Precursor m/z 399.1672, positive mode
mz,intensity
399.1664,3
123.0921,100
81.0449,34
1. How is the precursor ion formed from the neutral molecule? [M+H]+
2. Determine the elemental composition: C18H24F2N4O2S
3. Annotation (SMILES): CCCn1cc(CN2CCCN(S(=O)(=O)c3cc(F)cc(F)c3)CC2)cn1
4. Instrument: Bruker timsTOF Pro 2
5. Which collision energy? 20/40/60 eV combined
6. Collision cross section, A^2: 192.3
